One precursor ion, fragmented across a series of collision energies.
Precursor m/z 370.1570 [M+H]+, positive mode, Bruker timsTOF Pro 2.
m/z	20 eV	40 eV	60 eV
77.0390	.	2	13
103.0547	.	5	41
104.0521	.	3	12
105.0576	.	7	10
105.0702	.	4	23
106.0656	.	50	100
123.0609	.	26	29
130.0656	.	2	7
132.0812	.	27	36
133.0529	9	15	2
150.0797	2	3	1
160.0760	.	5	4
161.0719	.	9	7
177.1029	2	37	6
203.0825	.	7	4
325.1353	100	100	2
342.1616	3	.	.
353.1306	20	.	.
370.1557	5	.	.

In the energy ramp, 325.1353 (C19H18FN2O2+) starts as the base peak and 106.0656 (C7H8N+) ends as it.
{"formula": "C20H20FN3O3", "smiles": "NC(=O)Cc1ccc(NC2CC(=O)N(CCc3ccccc3F)C2=O)cc1"}
